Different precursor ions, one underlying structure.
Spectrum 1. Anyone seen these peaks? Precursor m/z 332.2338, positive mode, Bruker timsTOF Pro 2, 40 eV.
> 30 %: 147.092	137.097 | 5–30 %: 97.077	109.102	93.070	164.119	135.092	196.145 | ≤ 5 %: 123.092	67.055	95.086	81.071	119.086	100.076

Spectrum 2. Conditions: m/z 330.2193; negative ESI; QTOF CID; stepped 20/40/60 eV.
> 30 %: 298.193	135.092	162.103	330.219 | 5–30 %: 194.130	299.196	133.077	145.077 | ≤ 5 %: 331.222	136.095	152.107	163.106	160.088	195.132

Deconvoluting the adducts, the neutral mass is 331.2265 from 332.2338 as [M+H]+; 331.2266 from 330.2193 as [M-H]-.
{"formula": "C19H29N3O2", "fragments": "from the [M+H]+ precursor, 147.092 C9H11N2+; 137.097 C9H13O+; 109.102 C8H13+; 97.077 C5H9N2+; 93.070 C7H9+", "smiles": "COC1CC(c2nc(C)c(C)[nH]2)N(C(=O)C=C2CCC(C)CC2)C1"}
